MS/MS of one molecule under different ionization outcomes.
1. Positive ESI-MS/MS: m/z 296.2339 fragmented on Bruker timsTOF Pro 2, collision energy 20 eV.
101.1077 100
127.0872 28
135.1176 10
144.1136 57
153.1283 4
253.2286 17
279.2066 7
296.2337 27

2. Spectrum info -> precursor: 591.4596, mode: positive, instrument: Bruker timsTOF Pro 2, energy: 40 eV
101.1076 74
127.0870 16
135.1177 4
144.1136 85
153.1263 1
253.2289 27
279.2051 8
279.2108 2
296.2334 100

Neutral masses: 295.2266 from 296.2339 as [M+H]+, 295.2262 from 591.4596 as [2M+H]+.
Q: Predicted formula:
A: C16H29N3O2
Q: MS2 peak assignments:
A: from the [2M+H]+ precursor, 296.2334 C16H30N3O2+, 253.2289 C15H29N2O+, 144.1136 C6H14N3O+, 127.0870 C6H11N2O+, 101.1076 C5H13N2+
Q: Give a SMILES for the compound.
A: CC(CC(=O)N1CCCN(C(N)=O)CC1)C1CCCCC1
